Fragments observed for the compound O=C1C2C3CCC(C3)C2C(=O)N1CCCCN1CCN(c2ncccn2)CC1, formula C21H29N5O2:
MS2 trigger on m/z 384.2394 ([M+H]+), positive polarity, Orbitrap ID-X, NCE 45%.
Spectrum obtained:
122.071 100, 220.133 14, 150.103 11, 178.086 11, 166.086 10, 148.087 10, 263.175 8, 384.240 4, 196.097 4
